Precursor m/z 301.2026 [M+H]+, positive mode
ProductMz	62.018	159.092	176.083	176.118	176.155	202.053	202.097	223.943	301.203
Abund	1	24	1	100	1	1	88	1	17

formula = C17H24N4O
fragments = 202.097 C11H12N3O+, 176.118 C10H14N3+, 159.092 C10H11N2+
smiles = Cc1ccc2c(c1)nc(CNC(=O)NCC1CCCC1)n2C
instrument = Orbitrap ID-X
collision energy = 20% (normalized)
